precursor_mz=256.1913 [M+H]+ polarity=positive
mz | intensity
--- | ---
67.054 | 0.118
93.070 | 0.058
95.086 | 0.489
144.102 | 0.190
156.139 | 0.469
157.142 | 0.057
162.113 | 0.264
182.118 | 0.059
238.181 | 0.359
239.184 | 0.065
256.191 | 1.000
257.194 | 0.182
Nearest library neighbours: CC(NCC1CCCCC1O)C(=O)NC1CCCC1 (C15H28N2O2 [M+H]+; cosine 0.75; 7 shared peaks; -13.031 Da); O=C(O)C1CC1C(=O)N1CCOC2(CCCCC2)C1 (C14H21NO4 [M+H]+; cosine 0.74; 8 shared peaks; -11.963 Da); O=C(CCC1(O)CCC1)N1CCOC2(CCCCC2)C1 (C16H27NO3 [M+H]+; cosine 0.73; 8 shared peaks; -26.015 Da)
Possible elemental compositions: C14H25NO3 (+2.3 ppm), C12H22FN5 (-7.4 ppm), C7H22FN7O2 (+8.3 ppm)
Top-ranked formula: C14H25NO3
Give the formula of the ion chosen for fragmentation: C14H26NO3+
Predicted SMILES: CCC(O)CC(=O)N1CCOC2(CCCCC2)C1
Instrument: Bruker timsTOF Pro 2
CE: stepped 20/40/60 eV
CCS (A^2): 159.8
